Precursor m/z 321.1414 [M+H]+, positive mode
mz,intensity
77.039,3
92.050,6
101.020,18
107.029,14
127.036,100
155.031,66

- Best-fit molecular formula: C17H18F2N2O2
- What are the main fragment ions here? 155.031 C8H5F2O+, 127.036 C7H5F2+, 107.029 C7H4F+, 92.050 C6H6N+, 77.039 C6H5+
- Diagnostic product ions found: 77.039 = phenyl
- Please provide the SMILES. COCCN(Cc1ccccn1)C(=O)c1cc(F)c(C)cc1F
- Instrument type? Bruker timsTOF Pro 2
- Which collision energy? 60 eV
- CCS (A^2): 170.7
